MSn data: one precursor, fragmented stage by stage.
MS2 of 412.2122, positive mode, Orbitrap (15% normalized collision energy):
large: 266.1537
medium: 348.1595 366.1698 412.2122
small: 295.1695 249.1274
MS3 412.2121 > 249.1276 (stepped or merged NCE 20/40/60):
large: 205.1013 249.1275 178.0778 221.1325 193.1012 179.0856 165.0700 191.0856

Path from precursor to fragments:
C24H30NO5+ -(C6H13NO4)-> C18H17O+
Adduct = [M+H]+
Formula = C24H29NO5
Smiles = CCOC(=O)C(C)CC(Cc1ccc(-c2ccccc2)cc1)NC(=O)CCC(=O)O
Name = Sacubitril
